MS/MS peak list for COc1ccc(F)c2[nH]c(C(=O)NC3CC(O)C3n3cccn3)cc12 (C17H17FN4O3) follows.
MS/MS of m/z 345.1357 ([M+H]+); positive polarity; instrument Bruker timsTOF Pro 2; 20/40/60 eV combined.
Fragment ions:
abundant, over 30%: 137.040,154.098,164.051,180.077,192.046,345.136
less abundant, 5 to 30%: 107.030
low abundance, up to 5%: 327.126
Ion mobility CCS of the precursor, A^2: 183.4
